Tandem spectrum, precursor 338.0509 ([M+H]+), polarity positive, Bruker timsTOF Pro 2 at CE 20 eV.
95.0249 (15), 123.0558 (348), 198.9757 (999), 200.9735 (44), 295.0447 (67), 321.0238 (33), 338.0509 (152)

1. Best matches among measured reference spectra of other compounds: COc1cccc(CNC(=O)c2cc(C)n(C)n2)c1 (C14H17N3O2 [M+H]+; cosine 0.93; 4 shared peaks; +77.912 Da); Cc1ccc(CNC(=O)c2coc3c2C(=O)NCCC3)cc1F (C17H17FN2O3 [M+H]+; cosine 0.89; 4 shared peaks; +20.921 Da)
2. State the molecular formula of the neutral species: C14H16BrN3O2
3. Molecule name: N-[(3-bromo-5-methoxyphenyl)methyl]-1-ethyl-1H-pyrazole-3-carboxamide
4. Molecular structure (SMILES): CCn1ccc(C(=O)NCc2cc(Br)cc(OC)c2)n1
